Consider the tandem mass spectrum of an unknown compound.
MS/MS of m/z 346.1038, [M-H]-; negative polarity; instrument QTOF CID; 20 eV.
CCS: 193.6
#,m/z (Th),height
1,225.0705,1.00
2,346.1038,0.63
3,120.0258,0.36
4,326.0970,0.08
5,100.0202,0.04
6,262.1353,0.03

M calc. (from [M-H]-): 346.1038 + 1.0073 = 347.1111 Da
Elemental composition C17H18FN3O2S (+2.0 ppm, RDBE 10), picked from 80 formulas within 10 ppm.
Going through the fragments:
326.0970 C17H16N3O2S-, loss of hydrogen fluoride (FH)
225.0705 C10H13N2O2S-, loss of C7H4FN
120.0258 C7H3FN-, loss of C10H14N2O2S
Fragmentation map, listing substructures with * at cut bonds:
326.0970 *c1ccc(C#N)cc1CNc1ccc(S(=O)(=O)NC(C)C)cc1
225.0705 *CNc1ccc(S(=O)(=O)NC(C)C)cc1
120.0258 *c1cc(C#N)ccc1F
Annotation: CC(C)NS(=O)(=O)c1ccc(NCc2cc(C#N)ccc2F)cc1, C17H18FN3O2S
